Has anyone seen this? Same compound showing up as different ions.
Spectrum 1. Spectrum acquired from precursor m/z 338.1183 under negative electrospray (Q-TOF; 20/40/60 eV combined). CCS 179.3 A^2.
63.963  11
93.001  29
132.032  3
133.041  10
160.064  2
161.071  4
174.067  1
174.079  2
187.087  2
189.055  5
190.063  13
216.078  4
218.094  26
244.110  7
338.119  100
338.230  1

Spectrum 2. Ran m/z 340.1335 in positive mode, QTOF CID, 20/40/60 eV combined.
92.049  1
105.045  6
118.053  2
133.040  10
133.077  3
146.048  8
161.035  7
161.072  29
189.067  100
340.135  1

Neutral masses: 339.1256 from 338.1183 as [M-H]-, 339.1262 from 340.1335 as [M+H]+.
formula: C15H21N3O4S
fragments: from the [M-H]- precursor, 218.094 C11H12N3O2-; 190.063 C9H8N3O2-; 133.041 C7H5N2O-; 93.001 C2H5O2S-; 63.963 O2S-
smiles: CCn1c(=O)[nH]c2ccc(C(=O)N(C)CCS(=O)(=O)CC)cc21
